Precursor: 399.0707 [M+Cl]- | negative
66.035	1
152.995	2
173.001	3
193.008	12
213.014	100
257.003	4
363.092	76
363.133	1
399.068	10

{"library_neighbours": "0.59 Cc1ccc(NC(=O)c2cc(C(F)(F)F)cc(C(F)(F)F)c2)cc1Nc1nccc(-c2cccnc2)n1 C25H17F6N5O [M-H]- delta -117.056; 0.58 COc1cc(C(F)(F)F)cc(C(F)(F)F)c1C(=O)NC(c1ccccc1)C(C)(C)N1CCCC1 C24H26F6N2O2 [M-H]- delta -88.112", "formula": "C16H14F6N2O", "fragments": "213.014 C8H3F6-, 193.008 C8H2F5-, 173.001 C8HF4-", "smiles": "FC(F)(F)c1cc(C(=O)NCCCn2cccc2)cc(C(F)(F)F)c1", "instrument": "Orbitrap ID-X, MSn scans merged into one pseudo-MS2", "collision_energy": "NCE 15/20/40/60 merged"}
